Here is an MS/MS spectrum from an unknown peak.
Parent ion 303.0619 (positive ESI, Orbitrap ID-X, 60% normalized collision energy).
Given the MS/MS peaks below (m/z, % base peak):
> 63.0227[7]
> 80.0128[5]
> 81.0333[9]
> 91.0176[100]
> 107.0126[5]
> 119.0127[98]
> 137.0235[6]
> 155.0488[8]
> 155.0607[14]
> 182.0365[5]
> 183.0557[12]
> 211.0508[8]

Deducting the [M+H]+ adduct from the precursor gives 303.0619 - 1.0073 = 302.0546 Da.
Elemental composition C14H10N2O6 (+2.4 ppm, RDBE 11), picked from 30 formulas within 5 ppm.
Formulas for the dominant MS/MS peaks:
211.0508 C12H7N2O2+, loss of C2H4O4
183.0557 C11H7N2O+, loss of C3H4O5
137.0235 C7H5O3+, loss of C7H6N2O3
119.0127 C7H3O2+, loss of C7H8N2O4
107.0126 C6H3O2+, loss of C8H8N2O4
91.0176 C6H3O+, loss of C8H8N2O5
63.0227 C5H3+, loss of C9H8N2O6
Structural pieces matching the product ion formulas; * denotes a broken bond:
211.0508 *c1cc(N=Nc2ccc(O)c(*)c2)ccc1O
Everything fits Olsalazine, C14H10N2O6, SMILES O=C(O)c1cc(N=Nc2ccc(O)c(C(=O)O)c2)ccc1O.
Stereochemistry: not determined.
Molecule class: Azobenzenes
